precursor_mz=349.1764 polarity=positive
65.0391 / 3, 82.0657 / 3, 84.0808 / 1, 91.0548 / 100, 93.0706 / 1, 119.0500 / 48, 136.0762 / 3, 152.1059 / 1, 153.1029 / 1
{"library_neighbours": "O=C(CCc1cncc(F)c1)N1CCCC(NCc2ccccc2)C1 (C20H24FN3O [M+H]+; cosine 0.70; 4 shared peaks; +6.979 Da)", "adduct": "[M+H]+", "formula": "C18H24N2O5", "precursor_ion": "C18H25N2O5+", "fragments": "119.0500 C8H7O+; 91.0548 C7H7+; 65.0391 C5H5+", "smiles": "COC(C)(C(=O)O)C(=O)N1CCC(NC(=O)c2cccc(C)c2)CC1", "instrument": "Bruker timsTOF Pro 2", "collision_energy": "60 eV", "ccs": "177.7"}
